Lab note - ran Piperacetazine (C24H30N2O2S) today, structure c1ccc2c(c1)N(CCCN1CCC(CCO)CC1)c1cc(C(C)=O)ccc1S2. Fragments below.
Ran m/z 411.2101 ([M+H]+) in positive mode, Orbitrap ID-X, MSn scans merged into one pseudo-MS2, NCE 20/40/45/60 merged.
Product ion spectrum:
41.0386	3	C3H5+
42.0338	6	C2H4N+
44.0495	9	C2H6N+
53.0385	4	C4H5+
55.0542	3	C4H7+
70.0650	18	C4H8N+
79.0541	9	C6H7+
81.0698	12	C6H9+
96.0807	7	C6H10N+
112.1119	5	C7H14N+
124.1119	5	C8H14N+
142.1225	76	C8H16NO+
170.1539	100	C10H20NO+
222.0912	6	C15H12NO+
254.0630	11	C15H12NOS+
411.2099	25	C24H31N2O2S+
